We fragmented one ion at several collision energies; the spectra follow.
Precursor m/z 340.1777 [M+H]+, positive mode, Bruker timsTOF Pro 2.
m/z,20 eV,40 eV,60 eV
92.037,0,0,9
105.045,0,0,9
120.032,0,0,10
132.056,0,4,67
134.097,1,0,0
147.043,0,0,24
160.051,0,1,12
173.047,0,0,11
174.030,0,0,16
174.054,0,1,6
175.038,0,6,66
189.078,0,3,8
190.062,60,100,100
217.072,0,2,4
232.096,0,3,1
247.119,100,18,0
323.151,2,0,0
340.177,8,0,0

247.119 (C12H15N4O2+) is most intense at low collision energy but is overtaken by 190.062 (C9H8N3O2+) at high collision energy.
formula: C18H21N5O2
smiles: N(CC(C)NC(=O)c1cnc2c(cnn2C)c1OC)c1ccccc1
